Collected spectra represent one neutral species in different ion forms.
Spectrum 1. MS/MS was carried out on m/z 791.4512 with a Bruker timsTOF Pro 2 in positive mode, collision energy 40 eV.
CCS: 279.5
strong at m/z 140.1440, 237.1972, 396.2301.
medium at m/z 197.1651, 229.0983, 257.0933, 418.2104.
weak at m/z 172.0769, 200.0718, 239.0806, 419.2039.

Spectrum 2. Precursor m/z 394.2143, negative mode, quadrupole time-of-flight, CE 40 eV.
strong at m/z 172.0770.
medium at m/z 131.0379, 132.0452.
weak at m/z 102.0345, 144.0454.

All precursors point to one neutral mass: 395.2220 from 791.4512 as [2M+H]+, 395.2216 from 394.2143 as [M-H]-.
Q: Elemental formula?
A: C23H29N3O3
Q: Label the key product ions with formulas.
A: from the [M-H]- precursor, 172.0770 C11H10NO-, 144.0454 C9H6NO-, 132.0452 C8H6NO-, 131.0379 C8H5NO-, 102.0345 C7H4N-
Q: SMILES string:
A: CC1CCN(C(=O)CNC(=O)C2c3ccccc3C(=O)N2C2CC2)CC12CCC2
